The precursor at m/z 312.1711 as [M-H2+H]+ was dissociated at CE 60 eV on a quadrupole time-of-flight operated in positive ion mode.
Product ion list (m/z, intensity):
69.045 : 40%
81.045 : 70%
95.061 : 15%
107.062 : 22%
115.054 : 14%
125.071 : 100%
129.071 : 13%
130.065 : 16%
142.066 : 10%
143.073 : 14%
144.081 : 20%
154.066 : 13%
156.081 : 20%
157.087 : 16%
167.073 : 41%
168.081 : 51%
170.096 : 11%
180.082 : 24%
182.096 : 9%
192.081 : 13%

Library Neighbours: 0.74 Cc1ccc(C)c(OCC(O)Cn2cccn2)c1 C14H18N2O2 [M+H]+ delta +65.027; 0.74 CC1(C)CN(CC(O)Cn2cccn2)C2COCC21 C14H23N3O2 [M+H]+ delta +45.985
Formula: C18H23N3O2
Precursor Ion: C18H22N3O2+
Fragments: 168.081 C12H10N+, 125.071 C6H9N2O+, 81.045 C4H5N2+
Groups: alcohol; aniline nitrogen; benzene ring; pyrazole
Smiles: OC(CN1CC2(CCOCC2)c2ccccc21)Cn1cccn1
